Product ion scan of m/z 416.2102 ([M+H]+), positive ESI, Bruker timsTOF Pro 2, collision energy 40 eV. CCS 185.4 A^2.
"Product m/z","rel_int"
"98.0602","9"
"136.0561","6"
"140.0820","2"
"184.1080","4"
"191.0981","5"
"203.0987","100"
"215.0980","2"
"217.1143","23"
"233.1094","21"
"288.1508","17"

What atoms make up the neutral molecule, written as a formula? C21H26FN5O3. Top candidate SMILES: COCCc1nc(CN2CCOCC2c2c(C)nn(-c3ccccc3F)c2C)no1.
